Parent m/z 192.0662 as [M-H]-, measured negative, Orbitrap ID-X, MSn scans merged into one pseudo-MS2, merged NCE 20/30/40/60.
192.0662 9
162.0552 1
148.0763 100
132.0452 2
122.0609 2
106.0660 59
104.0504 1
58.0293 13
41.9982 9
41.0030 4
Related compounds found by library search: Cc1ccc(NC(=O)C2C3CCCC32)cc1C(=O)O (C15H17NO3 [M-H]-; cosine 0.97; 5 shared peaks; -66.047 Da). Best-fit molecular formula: C10H11NO3. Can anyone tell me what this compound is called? 5-acetamido-2-methylbenzoic acid. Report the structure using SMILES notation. CC(=O)Nc1ccc(C)c(C(=O)O)c1.
